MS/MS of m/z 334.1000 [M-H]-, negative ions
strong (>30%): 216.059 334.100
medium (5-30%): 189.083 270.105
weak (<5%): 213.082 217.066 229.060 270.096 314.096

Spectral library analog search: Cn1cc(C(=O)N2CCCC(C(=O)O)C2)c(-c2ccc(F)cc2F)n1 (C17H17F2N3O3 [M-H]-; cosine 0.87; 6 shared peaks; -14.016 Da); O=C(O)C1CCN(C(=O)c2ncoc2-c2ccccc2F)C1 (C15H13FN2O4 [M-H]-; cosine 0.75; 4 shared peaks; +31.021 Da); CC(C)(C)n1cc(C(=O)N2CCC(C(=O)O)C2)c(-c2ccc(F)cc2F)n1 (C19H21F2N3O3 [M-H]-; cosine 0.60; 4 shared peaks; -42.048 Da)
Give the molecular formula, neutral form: C16H15F2N3O3
What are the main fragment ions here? 270.105 C15H13FN3O-
What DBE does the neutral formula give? 10
Which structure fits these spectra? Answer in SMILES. Cn1cc(C(=O)N2CCC(C(=O)O)C2)c(-c2ccc(F)cc2F)n1
Instrument: Bruker timsTOF Pro 2
CE: 20 eV
Collision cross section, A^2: 186.4
